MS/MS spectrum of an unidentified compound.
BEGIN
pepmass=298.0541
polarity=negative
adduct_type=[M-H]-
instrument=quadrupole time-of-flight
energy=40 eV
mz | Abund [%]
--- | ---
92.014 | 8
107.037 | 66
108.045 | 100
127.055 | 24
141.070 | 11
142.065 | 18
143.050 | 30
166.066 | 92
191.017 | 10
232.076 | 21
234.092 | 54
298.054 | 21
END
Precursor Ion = C16H12NO3S-
Formula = C16H13NO3S
Groups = phenol, aniline nitrogen, sulfonamide, benzene ring
Smiles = O=S(=O)(Nc1cccc(O)c1)c1ccc2ccccc2c1
